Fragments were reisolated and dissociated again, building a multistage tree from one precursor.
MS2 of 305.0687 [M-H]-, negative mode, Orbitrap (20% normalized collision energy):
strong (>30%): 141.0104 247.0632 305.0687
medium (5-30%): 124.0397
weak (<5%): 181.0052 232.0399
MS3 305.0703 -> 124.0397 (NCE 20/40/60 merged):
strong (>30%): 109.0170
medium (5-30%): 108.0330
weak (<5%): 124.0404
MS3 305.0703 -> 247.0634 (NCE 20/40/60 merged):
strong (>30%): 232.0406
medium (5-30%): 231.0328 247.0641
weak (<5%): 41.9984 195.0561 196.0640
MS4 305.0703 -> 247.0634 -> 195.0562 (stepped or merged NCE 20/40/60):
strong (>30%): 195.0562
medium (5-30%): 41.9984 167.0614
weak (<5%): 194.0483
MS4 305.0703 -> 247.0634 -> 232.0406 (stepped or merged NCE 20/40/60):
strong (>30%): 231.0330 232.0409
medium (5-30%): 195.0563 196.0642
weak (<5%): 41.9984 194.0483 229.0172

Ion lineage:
C15H14ClN2O3- -(C2H2O2)-> C13H12ClN2O- -(CH5Cl)-> C12H7N2O-
C15H14ClN2O3- -(C2H2O2)-> C13H12ClN2O- -(CH3)-> C12H9ClN2O-
1. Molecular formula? C15H15ClN2O3
2. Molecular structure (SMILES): COc1ccc(NC(=O)COc2ccc(Cl)cc2C)cn1
